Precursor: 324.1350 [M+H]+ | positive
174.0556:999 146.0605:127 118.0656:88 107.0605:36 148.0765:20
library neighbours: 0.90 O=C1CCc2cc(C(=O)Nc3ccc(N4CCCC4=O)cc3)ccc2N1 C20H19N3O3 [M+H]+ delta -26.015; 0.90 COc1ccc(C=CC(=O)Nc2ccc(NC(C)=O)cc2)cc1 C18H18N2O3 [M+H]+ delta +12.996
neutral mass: 323.1270
candidate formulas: C9H19FN7O3P (+1.9 ppm), C18H17N3O3 (+2.3 ppm), C17H22ClNO3 (-3.4 ppm), C10H21N5O5S (+4.3 ppm), C18H17F4N (-6.2 ppm); 43 CHNOPSFCl formulas within 10 ppm
formula: C18H17N3O3
rdbe: 12
smiles: CC(=O)Nc1ccc(NC(=O)c2ccc3c(c2)CCC(=O)N3)cc1
name: N-(4-acetamidophenyl)-2-oxo-1,2,3,4-tetrahydroquinoline-6-carboxamide
instrument: Bruker timsTOF Pro 2
collision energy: 40 eV
ccs: 186.5
